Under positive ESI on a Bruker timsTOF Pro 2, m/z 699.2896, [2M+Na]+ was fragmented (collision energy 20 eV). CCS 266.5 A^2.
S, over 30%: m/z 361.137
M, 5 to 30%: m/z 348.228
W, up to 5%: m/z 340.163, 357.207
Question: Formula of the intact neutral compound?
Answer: C17H18N6O2
Question: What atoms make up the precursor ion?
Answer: C34H36N12NaO4+
